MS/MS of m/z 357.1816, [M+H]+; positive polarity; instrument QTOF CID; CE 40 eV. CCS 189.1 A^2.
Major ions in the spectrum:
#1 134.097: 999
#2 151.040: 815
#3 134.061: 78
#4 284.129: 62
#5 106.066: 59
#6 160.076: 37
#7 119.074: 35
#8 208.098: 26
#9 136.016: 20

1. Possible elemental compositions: C20H24N2O4 (+2.0 ppm), C15H30FO6P (-5.8 ppm), C15H22F2N6O2 (-8.2 ppm); 58 CHNOPSFCl formulas within 10 ppm
2. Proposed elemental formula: C20H24N2O4
3. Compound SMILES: CCc1ccc(NC(=O)COc2c(OC)cccc2C(=O)N(C)C)cc1
